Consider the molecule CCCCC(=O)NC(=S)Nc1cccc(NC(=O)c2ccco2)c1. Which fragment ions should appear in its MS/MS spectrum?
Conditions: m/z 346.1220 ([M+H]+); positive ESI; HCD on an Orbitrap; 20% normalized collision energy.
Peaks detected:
s, above 30% of base peak: 262.0643 245.0379 102.0912
m, 5-30%: 203.0815
w, below 5%: 289.0643
